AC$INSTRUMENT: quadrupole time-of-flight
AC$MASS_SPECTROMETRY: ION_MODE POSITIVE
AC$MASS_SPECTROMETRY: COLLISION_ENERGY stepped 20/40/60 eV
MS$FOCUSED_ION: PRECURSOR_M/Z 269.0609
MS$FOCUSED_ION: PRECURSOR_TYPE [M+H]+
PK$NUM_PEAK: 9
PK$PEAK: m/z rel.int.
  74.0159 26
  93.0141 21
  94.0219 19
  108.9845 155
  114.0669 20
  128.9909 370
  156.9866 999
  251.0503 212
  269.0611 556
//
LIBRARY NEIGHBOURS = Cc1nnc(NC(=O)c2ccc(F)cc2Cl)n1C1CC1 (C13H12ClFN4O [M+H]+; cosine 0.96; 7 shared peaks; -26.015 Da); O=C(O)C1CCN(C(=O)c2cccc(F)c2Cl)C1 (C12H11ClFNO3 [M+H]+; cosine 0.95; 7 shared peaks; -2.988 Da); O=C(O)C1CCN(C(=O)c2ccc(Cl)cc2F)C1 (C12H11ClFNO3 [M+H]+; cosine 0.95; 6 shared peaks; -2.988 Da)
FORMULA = C11H10ClFN4O
PRECURSOR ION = C11H11ClFN4O+
SMILES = Cc1nc(NC(=O)c2c(F)cccc2Cl)n(C)n1
